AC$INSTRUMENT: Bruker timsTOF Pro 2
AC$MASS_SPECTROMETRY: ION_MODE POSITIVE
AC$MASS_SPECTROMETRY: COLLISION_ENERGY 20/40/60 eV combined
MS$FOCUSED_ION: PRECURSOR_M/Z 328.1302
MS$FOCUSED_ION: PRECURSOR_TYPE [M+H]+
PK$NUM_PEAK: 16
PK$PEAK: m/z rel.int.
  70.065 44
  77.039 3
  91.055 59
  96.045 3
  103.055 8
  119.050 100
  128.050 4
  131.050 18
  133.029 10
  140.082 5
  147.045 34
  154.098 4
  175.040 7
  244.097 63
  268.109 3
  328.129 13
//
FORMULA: C17H17N3O4
RDBE: 11
SMILES: Cc1nc(C2CCCN2C(=O)C2Cc3ccccc3C(=O)O2)no1
